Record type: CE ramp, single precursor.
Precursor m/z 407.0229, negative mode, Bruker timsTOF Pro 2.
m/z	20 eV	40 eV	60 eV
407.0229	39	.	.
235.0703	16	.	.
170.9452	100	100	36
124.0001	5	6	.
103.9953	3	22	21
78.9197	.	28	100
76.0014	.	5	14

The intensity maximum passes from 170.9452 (C6H4BrO-) at low energy to 78.9197 (Br-) at high energy.
Adduct	[M-H]-
Fragments	235.0703 C9H10F3N2O2-; 170.9452 C6H4BrO-; 103.9953 C3F2NO-; 78.9197 Br-; 76.0014 C2F2N-
Formula	C15H16BrF3N2O3
Smiles	O=C(NCC(F)(F)F)C(=O)N1CCC(Oc2cccc(Br)c2)CC1
Name	2-[4-(3-bromophenoxy)piperidin-1-yl]-2-oxo-N-(2,2,2-trifluoroethyl)acetamide
